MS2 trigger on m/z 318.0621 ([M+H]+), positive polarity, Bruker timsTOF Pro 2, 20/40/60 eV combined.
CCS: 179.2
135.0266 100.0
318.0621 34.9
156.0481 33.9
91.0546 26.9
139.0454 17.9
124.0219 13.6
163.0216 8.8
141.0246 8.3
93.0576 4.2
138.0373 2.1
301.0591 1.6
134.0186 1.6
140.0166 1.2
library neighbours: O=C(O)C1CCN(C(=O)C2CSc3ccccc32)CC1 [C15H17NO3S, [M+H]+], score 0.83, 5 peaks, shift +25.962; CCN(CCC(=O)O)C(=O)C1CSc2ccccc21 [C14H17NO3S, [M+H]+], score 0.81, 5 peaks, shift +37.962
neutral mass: 317.0544
formula: C16H15NO2S2
precursor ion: C16H16NO2S2+
fragments: 163.0216 C9H7OS+; 156.0481 C7H10NOS+; 141.0246 C6H7NOS+; 139.0454 C7H9NS+; 135.0266 C8H7S+; 124.0219 C6H6NS+; 93.0576 C6H7N+; 91.0546 C7H7+
groups: amide, thioether, benzene ring
name: N-(4-methanesulfinylphenyl)-2,3-dihydro-1-benzothiophene-3-carboxamide
smiles: CS(=O)c1ccc(NC(=O)C2CSc3ccccc32)cc1
